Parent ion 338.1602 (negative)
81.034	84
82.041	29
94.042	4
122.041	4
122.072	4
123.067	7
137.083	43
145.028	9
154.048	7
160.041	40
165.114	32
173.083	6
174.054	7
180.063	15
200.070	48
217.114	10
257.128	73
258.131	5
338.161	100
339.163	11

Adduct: [M-H]-
Neutral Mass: 339.1671
Candidate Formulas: C16H20F3N5 (+1.2 ppm), C18H29NOS2 (-4.7 ppm), C9H23FN9O2P (-6.4 ppm), C13H24F3N5S (-8.8 ppm); 34 CHNOPSFCl formulas within 10 ppm
Formula: C16H20F3N5
Fragments: 257.128 C13H16F3N2-, 200.070 C10H9F3N-, 81.034 C3H3N3-
Rdbe: 8
Name: 2,6-dimethyl-1-[(1H-1,2,4-triazol-3-yl)methyl]-4-[4-(trifluoromethyl)phenyl]piperazine
Smiles: CC1CN(c2ccc(C(F)(F)F)cc2)CC(C)N1Cc1nc[nH]n1
Instrument: Bruker timsTOF Pro 2
Collision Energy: 40 eV
Ccs: 181.8
